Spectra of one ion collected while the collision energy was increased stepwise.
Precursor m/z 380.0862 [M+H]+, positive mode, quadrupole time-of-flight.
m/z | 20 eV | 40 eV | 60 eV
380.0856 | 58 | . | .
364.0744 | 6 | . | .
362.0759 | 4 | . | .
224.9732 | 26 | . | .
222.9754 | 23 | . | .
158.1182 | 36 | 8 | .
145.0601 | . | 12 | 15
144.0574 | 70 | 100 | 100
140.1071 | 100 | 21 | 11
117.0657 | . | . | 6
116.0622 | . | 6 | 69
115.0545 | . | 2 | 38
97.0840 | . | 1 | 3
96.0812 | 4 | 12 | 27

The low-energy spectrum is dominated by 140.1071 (C8H14NO+), the high-energy spectrum by 144.0574 (C10H8O+).
fragments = 222.9754 C10H8BrO+; 158.1182 C8H16NO2+; 144.0574 C10H8O+; 140.1071 C8H14NO+; 116.0622 C9H8+; 115.0545 C9H7+; 96.0812 C6H10N+
formula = C18H22BrNO3
smiles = O=C(O)CCC1CCCN(C(=O)C2CC2c2ccc(Br)cc2)C1
